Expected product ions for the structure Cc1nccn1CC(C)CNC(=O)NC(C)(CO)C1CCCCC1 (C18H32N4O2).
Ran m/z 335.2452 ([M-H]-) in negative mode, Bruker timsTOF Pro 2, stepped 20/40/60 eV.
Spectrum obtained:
- HIGH: 81.0456 182.1191 335.2469
- MID: 154.1240 156.1401
- LOW: 200.1179 253.1883
